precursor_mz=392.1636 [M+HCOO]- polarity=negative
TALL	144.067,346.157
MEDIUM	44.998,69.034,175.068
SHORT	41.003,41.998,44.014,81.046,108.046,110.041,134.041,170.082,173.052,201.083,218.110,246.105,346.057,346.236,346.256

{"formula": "C18H22FN3O3", "fragments": "346.157 C18H21FN3O3-; 218.110 C12H13FN3-; 175.068 C10H8FN2-; 144.067 C6H10NO3-; 69.034 C4H5O-", "smiles": "Cc1c(C(C)NC(=O)C2(O)CCOCC2)cnn1-c1ccc(F)cc1", "instrument": "Orbitrap ID-X, MSn scans merged into one pseudo-MS2", "collision_energy": "NCE 15/20/40/60 merged"}
